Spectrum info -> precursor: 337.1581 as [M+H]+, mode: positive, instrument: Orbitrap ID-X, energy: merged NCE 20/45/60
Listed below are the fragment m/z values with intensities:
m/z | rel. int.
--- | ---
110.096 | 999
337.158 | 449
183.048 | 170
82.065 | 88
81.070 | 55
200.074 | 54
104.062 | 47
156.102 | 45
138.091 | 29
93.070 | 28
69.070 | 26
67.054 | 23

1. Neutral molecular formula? C17H24N2O3S
2. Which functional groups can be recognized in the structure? amide, secondary amine, benzene ring, pyrrolidine
3. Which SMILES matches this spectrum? O=S(C)(=O)c1ccccc1CCNC(=O)C12CCCC1NCC2
